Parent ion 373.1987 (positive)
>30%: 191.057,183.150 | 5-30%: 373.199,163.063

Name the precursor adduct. [M+H]+. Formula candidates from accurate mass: C20H27F3O3 (+0.5 ppm), C18H29F5S (+1.1 ppm), C18H24N6O3 (+1.2 ppm), C13H25ClN10O (+3.5 ppm); 69 CHNOPSFCl formulas within 10 ppm. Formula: C18H24N6O3. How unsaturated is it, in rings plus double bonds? 10. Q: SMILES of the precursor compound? Cn1ncc2c(=O)n(CC(=O)N3CCCC(C(=O)NCC4CC4)C3)cnc21. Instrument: Bruker timsTOF Pro 2. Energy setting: 20 eV. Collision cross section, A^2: 187.5.
